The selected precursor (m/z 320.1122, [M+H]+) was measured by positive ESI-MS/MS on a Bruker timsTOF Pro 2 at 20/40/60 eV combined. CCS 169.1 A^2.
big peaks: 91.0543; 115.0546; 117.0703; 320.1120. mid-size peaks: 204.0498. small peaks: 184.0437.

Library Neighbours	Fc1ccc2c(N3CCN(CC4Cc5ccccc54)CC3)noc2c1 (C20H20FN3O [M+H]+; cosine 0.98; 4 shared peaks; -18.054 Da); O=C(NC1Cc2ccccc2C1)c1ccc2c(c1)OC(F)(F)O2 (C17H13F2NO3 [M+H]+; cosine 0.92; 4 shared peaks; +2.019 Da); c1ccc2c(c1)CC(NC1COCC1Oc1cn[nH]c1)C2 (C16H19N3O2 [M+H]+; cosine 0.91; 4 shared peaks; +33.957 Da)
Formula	C15H12F3N5
Fragments	117.0703 C9H9+, 115.0546 C9H7+, 91.0543 C7H7+
Diagnostic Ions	91.0543 = benzyl/tropylium
Groups	benzene ring; pyrimidine; trifluoromethyl
Smiles	FC(F)(F)c1cc(NCC2Cc3ccccc32)n2ncnc2n1
